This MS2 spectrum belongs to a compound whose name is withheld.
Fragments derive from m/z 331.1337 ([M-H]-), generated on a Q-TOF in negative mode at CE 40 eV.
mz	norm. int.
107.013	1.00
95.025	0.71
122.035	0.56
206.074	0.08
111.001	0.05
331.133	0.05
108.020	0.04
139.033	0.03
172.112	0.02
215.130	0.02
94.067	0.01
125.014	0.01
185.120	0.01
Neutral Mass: 332.1404
Fragments: 206.074 C12H13ClN-; 139.033 C8H8Cl-; 122.035 C5H4N3O-; 111.001 C6H4Cl-; 95.025 C4H3N2O-
Formula: C17H21ClN4O
Groups: urea, benzene ring, piperidine, pyrazole, aryl chloride
Smiles: c1(Cl)ccc(C2(C)CCN(C(=O)Nc3cnn(C)c3)CC2)cc1
